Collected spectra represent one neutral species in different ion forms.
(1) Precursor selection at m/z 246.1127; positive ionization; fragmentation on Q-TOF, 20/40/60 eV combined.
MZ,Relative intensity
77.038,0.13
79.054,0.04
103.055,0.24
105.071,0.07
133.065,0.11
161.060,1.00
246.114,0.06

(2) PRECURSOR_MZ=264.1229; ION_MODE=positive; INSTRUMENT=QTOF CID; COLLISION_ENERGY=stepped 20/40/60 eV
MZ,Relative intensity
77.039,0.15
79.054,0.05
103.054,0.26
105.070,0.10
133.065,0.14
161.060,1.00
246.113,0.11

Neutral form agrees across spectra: 263.1160 from 246.1127 as [M+H-H2O]+; 263.1156 from 264.1229 as [M+H]+.
{"formula": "C14H17NO4", "fragments": "from the [M+H]+ precursor, 246.113 C14H16NO3+, 161.060 C10H9O2+, 133.065 C9H9O+, 103.054 C8H7+, 77.039 C6H5+", "smiles": "CC(CNC(=O)c1ccc2c(c1)CCOC2)C(=O)O"}
